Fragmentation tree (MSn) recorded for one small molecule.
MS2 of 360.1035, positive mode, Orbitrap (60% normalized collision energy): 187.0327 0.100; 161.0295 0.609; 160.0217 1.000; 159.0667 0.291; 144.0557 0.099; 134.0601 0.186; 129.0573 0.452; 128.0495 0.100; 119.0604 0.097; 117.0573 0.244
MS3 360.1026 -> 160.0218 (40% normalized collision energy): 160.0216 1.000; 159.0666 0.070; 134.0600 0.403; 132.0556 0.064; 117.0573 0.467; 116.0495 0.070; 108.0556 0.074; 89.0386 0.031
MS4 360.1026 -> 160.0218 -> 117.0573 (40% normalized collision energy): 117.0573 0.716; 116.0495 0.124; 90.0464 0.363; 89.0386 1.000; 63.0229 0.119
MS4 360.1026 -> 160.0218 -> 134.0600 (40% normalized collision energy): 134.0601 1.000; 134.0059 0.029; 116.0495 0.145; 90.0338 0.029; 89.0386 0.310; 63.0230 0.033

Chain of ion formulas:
C18H14N7S+ -(C9H8N6)-> C9H6NS+
Question: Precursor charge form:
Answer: [M+H]+
Question: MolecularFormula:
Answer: C18H13N7S
Question: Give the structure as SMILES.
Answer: Cn1cc(-c2ccc3nnc(Sc4ccc5ncccc5c4)n3n2)cn1
